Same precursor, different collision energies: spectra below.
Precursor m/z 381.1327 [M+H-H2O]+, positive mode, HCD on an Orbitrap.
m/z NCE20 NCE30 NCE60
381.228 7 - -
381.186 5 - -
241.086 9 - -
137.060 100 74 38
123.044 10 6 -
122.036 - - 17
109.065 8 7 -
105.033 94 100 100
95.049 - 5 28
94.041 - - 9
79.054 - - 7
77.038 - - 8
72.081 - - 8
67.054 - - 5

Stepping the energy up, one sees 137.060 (C8H9O2+) lose its lead to 105.033 (C7H5O+).
Fragment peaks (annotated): 137.060 C8H9O2+; 123.044 C7H7O2+; 122.036 C7H6O2+; 105.033 C7H5O+; 95.049 C6H7O+
Formula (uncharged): C22H22O7
Assigned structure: O(C(=O)c1ccccc1)C1C(O)C(COC(=O)c2ccccc2)=CC(OC)C1O
